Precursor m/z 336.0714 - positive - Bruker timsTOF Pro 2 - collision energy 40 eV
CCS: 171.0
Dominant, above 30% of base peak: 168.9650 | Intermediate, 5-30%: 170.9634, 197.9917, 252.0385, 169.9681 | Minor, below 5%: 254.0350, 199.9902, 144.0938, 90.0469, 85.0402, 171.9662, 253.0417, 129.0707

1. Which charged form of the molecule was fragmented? [M+H]+
2. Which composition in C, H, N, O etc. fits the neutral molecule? C15H18BrN3O
3. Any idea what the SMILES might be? Cc1nnc(CN(Cc2cccc(Br)c2)CC2CC2)o1
4. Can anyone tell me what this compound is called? [(3-bromophenyl)methyl](cyclopropylmethyl)[(5-methyl-1,3,4-oxadiazol-2-yl)methyl]amine
